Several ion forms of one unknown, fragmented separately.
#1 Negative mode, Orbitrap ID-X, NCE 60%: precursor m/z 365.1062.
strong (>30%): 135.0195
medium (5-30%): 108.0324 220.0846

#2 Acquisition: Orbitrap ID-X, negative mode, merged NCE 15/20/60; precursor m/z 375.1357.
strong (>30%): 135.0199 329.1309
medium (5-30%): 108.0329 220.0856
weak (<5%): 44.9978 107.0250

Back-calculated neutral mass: 330.1368 from 365.1062 as [M+Cl]-, 330.1375 from 375.1357 as [M+HCOO]-.
- What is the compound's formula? C18H19FN2O3
- Key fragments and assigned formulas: from the [M+Cl]- precursor, 220.0846 C11H12N2O3-; 135.0195 C6H3N2O2-; 108.0324 C5H4N2O-
- 2D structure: O=C(Nc1ccc(=O)n(Cc2cccc(F)c2)c1)C1CCCOC1
